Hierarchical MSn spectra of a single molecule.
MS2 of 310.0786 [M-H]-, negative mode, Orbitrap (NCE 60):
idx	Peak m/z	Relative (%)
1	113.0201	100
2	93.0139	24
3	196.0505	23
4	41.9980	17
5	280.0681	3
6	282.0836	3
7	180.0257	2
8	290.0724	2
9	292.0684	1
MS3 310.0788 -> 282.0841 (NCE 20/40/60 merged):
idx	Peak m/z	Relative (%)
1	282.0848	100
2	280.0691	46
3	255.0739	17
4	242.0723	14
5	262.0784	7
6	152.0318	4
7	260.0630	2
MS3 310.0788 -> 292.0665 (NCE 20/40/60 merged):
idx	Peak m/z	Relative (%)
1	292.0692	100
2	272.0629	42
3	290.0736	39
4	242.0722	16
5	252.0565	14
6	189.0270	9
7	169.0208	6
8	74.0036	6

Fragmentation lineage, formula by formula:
C17H10F2N3O- -(CO)-> C16H10F2N3-
1. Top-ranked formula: C17H11F2N3O
2. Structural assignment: c1ccccc1-c1ncc(NC(=O)c2ccc(F)c(F)c2)cn1
